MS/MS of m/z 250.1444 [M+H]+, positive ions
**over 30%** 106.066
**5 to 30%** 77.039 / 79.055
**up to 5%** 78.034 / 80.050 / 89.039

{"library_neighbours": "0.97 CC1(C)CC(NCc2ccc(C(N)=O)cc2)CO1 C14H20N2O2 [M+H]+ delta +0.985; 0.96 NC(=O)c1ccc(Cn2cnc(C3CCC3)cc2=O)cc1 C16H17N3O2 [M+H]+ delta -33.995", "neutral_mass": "249.1365", "formula": "C14H19NO3", "smiles": "N(C(=O)CC(C)C)c1ccc(CC(=O)OC)cc1", "instrument": "Bruker timsTOF Pro 2", "collision_energy": "60 eV", "ccs": "163.4"}
